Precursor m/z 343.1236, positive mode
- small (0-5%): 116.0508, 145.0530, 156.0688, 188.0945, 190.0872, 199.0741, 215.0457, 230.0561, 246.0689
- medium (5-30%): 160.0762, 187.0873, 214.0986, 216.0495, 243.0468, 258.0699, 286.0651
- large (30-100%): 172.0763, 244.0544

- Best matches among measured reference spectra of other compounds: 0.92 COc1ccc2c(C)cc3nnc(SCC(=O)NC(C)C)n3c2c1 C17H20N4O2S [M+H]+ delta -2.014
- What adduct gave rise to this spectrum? [M+H]+
- Exact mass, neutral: 342.1150
- Which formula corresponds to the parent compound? C17H18N4O2S
- Putative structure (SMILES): COc1ccc2c(C)cc3nnc(SCC(=O)NC4CC4)n3c2c1
- Known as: N-cyclopropyl-2-({8-methoxy-5-methyl-[1,2,4]triazolo[4,3-a]quinolin-1-yl}sulfanyl)acetamide
- Which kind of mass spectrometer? Bruker timsTOF Pro 2
- Which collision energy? 40 eV
- CCS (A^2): 177.7
